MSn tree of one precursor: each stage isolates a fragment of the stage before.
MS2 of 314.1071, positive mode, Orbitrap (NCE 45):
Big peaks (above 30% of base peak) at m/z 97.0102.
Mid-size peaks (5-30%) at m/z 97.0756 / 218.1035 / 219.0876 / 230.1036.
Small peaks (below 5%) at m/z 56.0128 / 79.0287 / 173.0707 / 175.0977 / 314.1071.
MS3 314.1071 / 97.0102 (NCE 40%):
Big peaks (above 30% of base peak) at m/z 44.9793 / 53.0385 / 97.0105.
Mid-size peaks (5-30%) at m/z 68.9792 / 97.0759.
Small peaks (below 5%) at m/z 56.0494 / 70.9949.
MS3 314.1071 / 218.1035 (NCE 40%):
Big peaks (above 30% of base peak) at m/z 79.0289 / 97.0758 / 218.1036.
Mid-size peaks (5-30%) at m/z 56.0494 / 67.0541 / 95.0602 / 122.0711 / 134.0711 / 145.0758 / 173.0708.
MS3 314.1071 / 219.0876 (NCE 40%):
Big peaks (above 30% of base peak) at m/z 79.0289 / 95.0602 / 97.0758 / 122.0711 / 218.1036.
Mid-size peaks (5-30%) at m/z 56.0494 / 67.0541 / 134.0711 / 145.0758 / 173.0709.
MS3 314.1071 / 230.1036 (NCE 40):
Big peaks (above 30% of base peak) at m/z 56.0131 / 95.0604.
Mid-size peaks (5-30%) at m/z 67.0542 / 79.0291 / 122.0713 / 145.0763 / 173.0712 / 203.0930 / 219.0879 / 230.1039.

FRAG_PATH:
C15H16N5OS+, minus C10H11N5O gives C5H5S+
C15H16N5OS+, minus C5H4S gives C10H12N5O+
C15H16N5OS+, minus C4H4S gives C11H12N5O+
adduct: [M+H]+
formula: C15H15N5OS
smiles: c1(CNC(=O)c2ccc(-n3nc(C)cc3C)nn2)cccs1
